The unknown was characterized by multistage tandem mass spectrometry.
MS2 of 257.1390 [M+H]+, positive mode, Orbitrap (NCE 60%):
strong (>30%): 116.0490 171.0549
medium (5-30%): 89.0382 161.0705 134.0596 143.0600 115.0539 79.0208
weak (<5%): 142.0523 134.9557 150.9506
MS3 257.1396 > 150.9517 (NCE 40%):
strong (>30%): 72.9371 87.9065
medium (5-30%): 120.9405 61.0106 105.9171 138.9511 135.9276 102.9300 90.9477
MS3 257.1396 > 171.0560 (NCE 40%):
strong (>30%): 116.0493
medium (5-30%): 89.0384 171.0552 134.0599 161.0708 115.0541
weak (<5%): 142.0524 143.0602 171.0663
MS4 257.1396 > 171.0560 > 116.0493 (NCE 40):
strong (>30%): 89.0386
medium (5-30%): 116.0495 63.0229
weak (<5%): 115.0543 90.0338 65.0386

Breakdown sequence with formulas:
C14H17N4O+ -(C4H10N2)-> C10H7N2O+ -(C2HNO)-> C8H6N+
1. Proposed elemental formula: C14H16N4O
2. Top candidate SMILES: NC1CCN(C(=O)c2ccc(-c3cn[nH]c3)cc2)C1
